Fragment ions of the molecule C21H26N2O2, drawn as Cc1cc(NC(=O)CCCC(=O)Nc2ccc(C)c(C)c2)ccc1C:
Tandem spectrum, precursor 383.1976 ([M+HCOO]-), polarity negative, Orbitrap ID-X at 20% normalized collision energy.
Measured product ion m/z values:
```
(44.998,6%)
(120.081,3%) <C8H10N->
(216.102,13%) <C13H14NO2->
(337.191,100%) <C21H25N2O2->
```
